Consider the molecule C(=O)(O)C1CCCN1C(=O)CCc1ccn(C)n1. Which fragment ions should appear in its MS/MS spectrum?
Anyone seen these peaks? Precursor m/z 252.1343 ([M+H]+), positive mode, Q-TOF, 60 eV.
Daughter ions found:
high | 95.0614 [C5H7N2+]
mid | 109.0769 [C6H9N2+]
low | 83.0612 [C4H7N2+], 82.0663 [C5H8N+]
